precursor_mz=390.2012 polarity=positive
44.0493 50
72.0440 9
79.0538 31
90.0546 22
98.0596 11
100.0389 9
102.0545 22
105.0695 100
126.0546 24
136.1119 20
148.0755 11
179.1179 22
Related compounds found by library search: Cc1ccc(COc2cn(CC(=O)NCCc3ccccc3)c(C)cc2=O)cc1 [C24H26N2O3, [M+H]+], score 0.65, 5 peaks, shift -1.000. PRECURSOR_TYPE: [M+H]+. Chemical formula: C20H27N3O5. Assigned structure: COc1cccc(NC(=O)N2C3CCC2CC2(C3)CN(C)C(=O)CO2)c1OC. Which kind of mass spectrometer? Orbitrap ID-X. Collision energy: 60% (normalized).
